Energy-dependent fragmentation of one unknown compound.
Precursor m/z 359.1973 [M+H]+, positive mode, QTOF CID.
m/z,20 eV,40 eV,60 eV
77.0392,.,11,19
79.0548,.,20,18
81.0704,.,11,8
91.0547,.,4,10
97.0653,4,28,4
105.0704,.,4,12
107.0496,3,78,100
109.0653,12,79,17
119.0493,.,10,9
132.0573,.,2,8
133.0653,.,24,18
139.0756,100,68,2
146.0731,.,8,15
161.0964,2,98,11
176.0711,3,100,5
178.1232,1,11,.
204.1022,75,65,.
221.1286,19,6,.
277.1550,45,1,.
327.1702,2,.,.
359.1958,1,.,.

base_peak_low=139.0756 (C8H11O2+); base_peak_high=107.0496 (C7H7O+)
{"fragments": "277.1550 C15H21N2O3+; 221.1286 C12H17N2O2+; 204.1022 C12H14NO2+; 178.1232 C11H16NO+; 176.0711 C10H10NO2+; 161.0964 C11H13O+; 146.0731 C10H10O+; 139.0756 C8H11O2+", "formula": "C20H26N2O4", "smiles": "COCC(NC(=O)N1CCC(c2ccc(O)cc2)CC1)c1ccc(C)o1"}
